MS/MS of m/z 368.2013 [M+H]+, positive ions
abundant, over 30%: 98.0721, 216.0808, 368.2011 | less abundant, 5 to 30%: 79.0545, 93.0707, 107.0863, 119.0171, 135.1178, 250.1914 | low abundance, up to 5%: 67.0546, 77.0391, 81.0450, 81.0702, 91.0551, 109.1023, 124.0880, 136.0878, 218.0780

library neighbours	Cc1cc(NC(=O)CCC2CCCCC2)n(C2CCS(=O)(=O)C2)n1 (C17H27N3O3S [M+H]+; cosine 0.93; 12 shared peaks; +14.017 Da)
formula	C18H29N3O3S
precursor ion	C18H30N3O3S+
smiles	Cc1cc(NC(=O)CCCC2CCCCC2)n(C2CCS(=O)(=O)C2)n1
instrument	Bruker timsTOF Pro 2
collision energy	stepped 20/40/60 eV
ccs	196.2
